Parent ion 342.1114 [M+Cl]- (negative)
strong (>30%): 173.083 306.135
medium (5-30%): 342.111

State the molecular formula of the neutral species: C17H17N5O. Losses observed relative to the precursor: ClH (hydrogen chloride) to 306.135. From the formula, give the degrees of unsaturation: 12. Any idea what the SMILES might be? Cc1cn(-c2ccc(NC(=O)Nc3ccccc3C)cc2)nn1. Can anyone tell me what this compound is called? DDX3-IN-1. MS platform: Orbitrap ID-X. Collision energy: NCE 15%.
